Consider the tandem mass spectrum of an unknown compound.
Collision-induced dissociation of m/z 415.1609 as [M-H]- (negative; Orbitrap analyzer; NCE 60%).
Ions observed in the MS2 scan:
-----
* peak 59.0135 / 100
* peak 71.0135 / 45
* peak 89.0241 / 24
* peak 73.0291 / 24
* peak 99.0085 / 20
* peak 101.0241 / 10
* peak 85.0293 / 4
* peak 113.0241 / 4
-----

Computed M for [M-H]-: 415.1609 + 1.0073 = 416.1682
Of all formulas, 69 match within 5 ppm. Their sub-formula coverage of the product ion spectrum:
C19H28O10 -0.2 ppm, 100%
C15H24F4N4O5 -0.3 ppm, 100%
C20H32O5S2 -2.3 ppm, 100%
Fragment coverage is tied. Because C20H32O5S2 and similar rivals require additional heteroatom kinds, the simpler C19H28O10 is chosen (-0.2 ppm; RDBE 6).
Formulas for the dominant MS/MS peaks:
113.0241 C5H5O3-, loss of C14H22O7; hexuronic-acid or hexose ring fragment
101.0241 C4H5O3-, loss of C15H22O7
99.0085 C4H3O3-, loss of C15H24O7
89.0241 C3H5O3-, loss of C16H22O7
85.0293 C4H5O2-, loss of C15H22O8
73.0291 C3H5O2-, loss of C16H22O8
71.0135 C3H3O2-, loss of C16H24O8
59.0135 C2H3O2-, loss of C17H24O8; acetate or sugar cross-ring ion
Fragment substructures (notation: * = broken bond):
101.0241 *C1OCC(*)(O)C1O
99.0085 *C1OCC(*)(O)C1O
73.0291 *CC(*)(O)CO
71.0135 *CC(*)(O)CO
Classify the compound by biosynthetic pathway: Shikimates and Phenylpropanoids / Phenylethanoids (C6-C2) / Phenylethanoids
Our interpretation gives Icariside D1 (C19H28O10): OCC1(O)COC(OCC2OC(OCCc3ccccc3)C(O)C(O)C2O)C1O
